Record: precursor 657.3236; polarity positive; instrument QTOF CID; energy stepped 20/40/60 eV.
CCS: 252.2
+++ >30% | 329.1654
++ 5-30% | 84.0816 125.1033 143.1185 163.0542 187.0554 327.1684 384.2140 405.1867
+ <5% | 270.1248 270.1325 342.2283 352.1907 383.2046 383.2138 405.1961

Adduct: [2M+H]+
Formula: C14H24N4O3S
Fragments: 143.1185 C7H15N2O+, 84.0816 C5H10N+
Diagnostic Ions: 84.0816 = tetrahydropyridinium (piperidine type)
Smiles: CC(=O)NC1CCCN(S(=O)(=O)c2cn[nH]c2C(C)(C)C)C1
